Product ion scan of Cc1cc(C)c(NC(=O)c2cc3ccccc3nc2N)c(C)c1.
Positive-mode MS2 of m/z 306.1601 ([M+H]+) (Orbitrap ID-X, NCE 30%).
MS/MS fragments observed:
strong (>30%): 171.0552 306.1600
medium (5-30%): 288.1495 105.0697
weak (<5%): 157.0647 143.0603
